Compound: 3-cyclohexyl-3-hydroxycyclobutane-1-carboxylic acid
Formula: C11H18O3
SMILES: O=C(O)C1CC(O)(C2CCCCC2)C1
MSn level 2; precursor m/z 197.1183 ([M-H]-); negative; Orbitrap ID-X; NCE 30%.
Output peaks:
{'197.1176' '1.00'; '153.1279' '0.73'; '179.1071' '0.21'; '151.1123' '0.16'; '125.0967' '0.07'; '71.0134' '0.06'; '113.0040' '0.04'; '137.0968' '0.04'; '111.0811' '0.03'; '85.0654' '0.03'}
